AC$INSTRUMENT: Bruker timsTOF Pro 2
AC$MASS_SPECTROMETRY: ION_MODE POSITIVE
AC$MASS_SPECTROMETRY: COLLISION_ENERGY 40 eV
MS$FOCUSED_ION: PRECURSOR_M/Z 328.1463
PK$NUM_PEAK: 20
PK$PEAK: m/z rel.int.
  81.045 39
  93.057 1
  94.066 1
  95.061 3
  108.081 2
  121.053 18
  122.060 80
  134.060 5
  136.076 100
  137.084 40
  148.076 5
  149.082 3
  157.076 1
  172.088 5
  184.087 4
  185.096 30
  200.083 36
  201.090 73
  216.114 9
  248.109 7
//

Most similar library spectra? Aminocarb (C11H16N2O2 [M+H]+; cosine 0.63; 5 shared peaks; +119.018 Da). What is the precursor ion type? [M+H]+. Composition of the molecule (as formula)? C18H18FN3O2. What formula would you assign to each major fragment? 185.096 C13H13O+, 137.084 C8H11NO+, 136.076 C8H10NO+, 122.060 C7H8NO+, 81.045 C4H5N2+. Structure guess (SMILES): COc1ccc(COc2cccc(F)c2)cc1NCc1ncc[nH]1. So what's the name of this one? 5-[(3-fluorophenoxy)methyl]-N-[(1H-imidazol-2-yl)methyl]-2-methoxyaniline.
